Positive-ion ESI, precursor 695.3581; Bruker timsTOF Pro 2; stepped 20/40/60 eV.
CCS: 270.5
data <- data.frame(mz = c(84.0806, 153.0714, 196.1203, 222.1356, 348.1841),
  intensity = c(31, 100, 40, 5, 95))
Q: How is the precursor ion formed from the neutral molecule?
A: [2M+H]+
Q: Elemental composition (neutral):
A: C17H22FN5O2
Q: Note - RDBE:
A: 9
Q: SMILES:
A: COc1cccc(F)c1C(C)NC(=O)c1cn(C2CCNCC2)nn1
